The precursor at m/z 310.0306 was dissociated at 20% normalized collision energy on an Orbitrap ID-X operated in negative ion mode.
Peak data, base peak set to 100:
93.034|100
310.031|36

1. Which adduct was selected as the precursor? [M-H]-
2. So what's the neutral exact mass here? 311.0383
3. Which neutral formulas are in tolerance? C13H14NO4PS (-0.8 ppm), C14H14ClNO3S (-1.3 ppm), C10H12F3N3OS2 (+1.6 ppm), C8H17F3NO2PS2 (-3.7 ppm), C17H7F2NO3 (-4.9 ppm); 39 CHNOPSFCl formulas within 5 ppm
4. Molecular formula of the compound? C14H14ClNO3S
5. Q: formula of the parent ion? C14H13ClNO3S-
6. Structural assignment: c1ccc(OCCS(=O)(=O)Nc2cccc(Cl)c2)cc1
